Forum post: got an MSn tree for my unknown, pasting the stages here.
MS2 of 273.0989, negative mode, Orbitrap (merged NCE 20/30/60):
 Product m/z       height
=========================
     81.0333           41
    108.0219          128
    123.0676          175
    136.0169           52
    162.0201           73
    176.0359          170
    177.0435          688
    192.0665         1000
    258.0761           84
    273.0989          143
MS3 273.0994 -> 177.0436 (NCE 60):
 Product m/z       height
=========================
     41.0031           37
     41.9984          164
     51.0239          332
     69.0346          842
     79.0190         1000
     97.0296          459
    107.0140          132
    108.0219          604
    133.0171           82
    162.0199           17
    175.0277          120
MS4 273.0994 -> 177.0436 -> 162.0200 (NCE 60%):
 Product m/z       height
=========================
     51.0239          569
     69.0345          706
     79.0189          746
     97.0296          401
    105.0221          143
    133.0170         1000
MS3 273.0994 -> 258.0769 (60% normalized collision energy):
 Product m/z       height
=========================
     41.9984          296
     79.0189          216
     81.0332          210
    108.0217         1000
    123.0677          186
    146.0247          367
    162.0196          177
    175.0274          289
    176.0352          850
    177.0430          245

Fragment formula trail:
C13H13N4O3- -(C4H6N3)-> C9H7NO3- -(CH3)-> C8H4NO3-
C13H13N4O3- -(CH3)-> C12H10N4O3-
adduct	[M-H]-
formula	C13H14N4O3
smiles	COc1ccc(O)c(C(=O)N2CCn3cnnc3C2)c1
